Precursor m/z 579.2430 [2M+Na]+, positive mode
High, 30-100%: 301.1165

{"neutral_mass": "278.1267", "formula": "C14H18N2O4", "precursor_ion": "C28H36N4NaO8+", "fragments": "301.1165 C14H18N2NaO4+", "instrument": "Bruker timsTOF Pro 2", "collision_energy": "stepped 20/40/60 eV", "ccs": "235.7"}
